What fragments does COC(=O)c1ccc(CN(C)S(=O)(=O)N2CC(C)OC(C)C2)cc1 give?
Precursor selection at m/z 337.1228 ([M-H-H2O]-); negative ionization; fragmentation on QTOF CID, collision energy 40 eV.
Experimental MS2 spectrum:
- > 30 %: 93.997 / 177.070
- 5–30 %: 78.973 / 131.049 / 133.066 / 159.045 / 162.047 / 259.146
